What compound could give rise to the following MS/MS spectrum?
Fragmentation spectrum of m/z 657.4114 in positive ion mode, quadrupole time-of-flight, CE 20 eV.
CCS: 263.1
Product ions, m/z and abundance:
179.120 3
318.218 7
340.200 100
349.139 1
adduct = [2M+Na]+
neutral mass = 317.2103
precursor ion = C36H54N6NaO4+
fragments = 340.200 C18H27N3NaO2+; 179.120 C10H15N2O+
formula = C18H27N3O2
rdbe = 7
groups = phenol, aniline nitrogen, urea, benzene ring, piperazine
smiles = CC1(C)CCCC1NC(=O)N1CCN(c2cccc(O)c2)CC1
